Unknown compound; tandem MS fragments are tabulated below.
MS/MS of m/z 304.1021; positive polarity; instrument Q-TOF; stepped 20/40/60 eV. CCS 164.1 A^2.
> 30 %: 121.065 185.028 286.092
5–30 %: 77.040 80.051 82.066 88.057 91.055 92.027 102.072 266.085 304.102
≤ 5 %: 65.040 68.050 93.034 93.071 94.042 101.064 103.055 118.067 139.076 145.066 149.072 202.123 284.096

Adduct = [M+H]+
Formula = C13H18FNO4S
Smiles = c1(S(=O)(=O)N2CC(F)CC2CO)cccc(OCC)c1
Name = [(2S,4S)-1-(3-ethoxybenzenesulfonyl)-4-fluoropyrrolidin-2-yl]methanol
